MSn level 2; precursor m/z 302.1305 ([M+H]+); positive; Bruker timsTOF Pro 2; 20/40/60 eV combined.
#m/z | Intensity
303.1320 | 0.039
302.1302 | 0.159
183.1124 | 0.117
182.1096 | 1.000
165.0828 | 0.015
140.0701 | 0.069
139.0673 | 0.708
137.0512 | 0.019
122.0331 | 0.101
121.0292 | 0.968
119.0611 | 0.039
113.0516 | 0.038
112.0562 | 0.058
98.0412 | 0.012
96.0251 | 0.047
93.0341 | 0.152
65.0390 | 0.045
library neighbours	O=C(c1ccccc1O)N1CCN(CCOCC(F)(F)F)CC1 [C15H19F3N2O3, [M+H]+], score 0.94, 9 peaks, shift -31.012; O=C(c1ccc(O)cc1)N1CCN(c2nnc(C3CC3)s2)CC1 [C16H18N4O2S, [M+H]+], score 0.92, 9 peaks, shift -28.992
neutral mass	301.1227
candidate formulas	C16H16FN3O2 (+1.9 ppm), C16H19N3OS (-5.5 ppm), C9H21F2N5S2 (+8.6 ppm); 32 CHNOPSFCl formulas within 10 ppm
formula	C16H16FN3O2
fragments	182.1096 C9H13FN3+, 139.0673 C7H8FN2+, 121.0292 C7H5O2+, 96.0251 C5H3FN+, 65.0390 C5H5+
rdbe	10
smiles	n1cccc(F)c1N1CCN(C(=O)c2ccccc2O)CC1
